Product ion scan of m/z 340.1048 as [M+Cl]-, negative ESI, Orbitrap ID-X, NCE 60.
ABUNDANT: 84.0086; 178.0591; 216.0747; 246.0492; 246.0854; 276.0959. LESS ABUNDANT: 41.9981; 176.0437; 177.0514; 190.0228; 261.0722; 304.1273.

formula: C13H18F3N3O2
fragments: 276.0959 C11H13F3N3O2-; 246.0492 C9H7F3N3O2-; 216.0747 C9H9F3N3-; 178.0591 C6H7F3N3-; 41.9981 CNO-
diagnostic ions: 41.9981 = cyanate
smiles: COCC1(C(=O)Nc2c(C)c(C(F)(F)F)nn2C)CCC1
